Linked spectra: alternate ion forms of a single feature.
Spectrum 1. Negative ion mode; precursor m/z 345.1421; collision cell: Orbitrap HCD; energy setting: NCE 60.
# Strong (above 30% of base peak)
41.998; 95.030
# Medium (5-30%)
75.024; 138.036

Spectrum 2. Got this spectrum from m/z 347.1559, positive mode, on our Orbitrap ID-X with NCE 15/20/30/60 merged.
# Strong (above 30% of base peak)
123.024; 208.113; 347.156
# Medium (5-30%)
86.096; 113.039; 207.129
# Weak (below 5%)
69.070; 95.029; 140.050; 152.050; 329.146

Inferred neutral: 346.1494 from 345.1421 as [M-H]-; 346.1486 from 347.1559 as [M+H]+
{"formula": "C19H20F2N2O2", "fragments": "from the [M+H]+ precursor, 208.113 C12H15FNO+, 207.129 C12H16FN2+, 123.024 C7H4FO+, 86.096 C5H12N+, 69.070 C5H9+", "smiles": "CC(C)(CNC(=O)c1cccc(F)c1)CNC(=O)c1cccc(F)c1"}
